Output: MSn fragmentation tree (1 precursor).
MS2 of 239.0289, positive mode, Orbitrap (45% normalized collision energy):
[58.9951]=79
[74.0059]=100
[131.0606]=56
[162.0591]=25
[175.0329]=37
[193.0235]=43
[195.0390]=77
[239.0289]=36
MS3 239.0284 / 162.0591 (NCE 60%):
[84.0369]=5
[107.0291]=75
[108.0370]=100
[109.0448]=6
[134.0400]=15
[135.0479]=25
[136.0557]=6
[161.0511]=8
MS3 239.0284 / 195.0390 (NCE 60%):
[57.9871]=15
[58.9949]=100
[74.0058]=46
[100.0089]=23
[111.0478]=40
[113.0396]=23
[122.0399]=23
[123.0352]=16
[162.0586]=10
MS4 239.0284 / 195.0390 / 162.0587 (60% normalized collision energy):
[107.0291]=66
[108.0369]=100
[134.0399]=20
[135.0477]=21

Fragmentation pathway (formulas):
C10H8FN2O2S+, minus CO2 gives C9H8FN2S+, minus HS gives C9H7FN2+
Q: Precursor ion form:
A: [M+H]+
Q: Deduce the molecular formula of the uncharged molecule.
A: C10H7FN2O2S
Q: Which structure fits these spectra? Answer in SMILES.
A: O=C(O)c1ccc(Nc2nccs2)cc1F
